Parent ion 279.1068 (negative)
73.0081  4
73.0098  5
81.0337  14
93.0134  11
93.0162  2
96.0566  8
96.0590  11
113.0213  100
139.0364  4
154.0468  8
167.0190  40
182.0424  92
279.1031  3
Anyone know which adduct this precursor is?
[M-H]-
Molecular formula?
C13H14F2N4O
Precursor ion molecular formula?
C13H13F2N4O-
Give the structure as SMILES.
CC(NC(=O)Nc1cnn(C)c1)c1ccc(F)c(F)c1
Which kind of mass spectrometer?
Bruker timsTOF Pro 2
CE:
stepped 20/40/60 eV
Collision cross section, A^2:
167.2
